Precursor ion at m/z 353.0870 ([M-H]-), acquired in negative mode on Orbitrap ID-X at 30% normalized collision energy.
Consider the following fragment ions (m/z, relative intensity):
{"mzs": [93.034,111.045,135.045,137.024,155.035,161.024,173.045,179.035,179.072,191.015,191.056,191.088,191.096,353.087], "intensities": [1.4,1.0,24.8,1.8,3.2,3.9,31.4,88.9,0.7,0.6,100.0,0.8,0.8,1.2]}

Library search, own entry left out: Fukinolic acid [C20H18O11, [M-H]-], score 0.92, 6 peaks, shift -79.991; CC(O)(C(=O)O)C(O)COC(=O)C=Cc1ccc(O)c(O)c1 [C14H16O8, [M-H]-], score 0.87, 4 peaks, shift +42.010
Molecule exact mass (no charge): 354.0951
Identify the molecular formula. C16H18O9
Peak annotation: 191.056 C7H11O6-; 179.035 C9H7O4-; 173.045 C7H9O5-; 161.024 C9H5O3-; 135.045 C8H7O2-
Superclass/class: Organic oxygen compounds > Organooxygen compounds > Alcohols and polyols
Which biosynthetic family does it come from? Shikimates and Phenylpropanoids / Phenylpropanoids (C6-C3) / Cinnamic acids and derivatives
Present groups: carboxylic acid; ester; phenol; alcohol; benzene ring
Candidate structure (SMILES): O=C(C=Cc1ccc(O)c(O)c1)OC1CC(O)(C(=O)O)CC(O)C1O
Organism(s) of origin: Malus pumila, Malus domestica, Hypericum perforatum and 419 more
